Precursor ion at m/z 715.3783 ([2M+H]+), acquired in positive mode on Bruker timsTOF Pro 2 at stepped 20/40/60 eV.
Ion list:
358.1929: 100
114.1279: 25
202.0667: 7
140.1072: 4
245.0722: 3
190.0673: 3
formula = C20H24FN3O2
precursor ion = C40H49F2N6O4+
fragments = 358.1929 C20H25FN3O2+; 202.0667 C12H9FNO+; 114.1279 C7H16N+
smiles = c1ncccc1Oc1ccc(CNC(=O)N2CCCC(C)CC2)cc1F
name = N-{[3-fluoro-4-(pyridin-3-yloxy)phenyl]methyl}-4-methylazepane-1-carboxamide
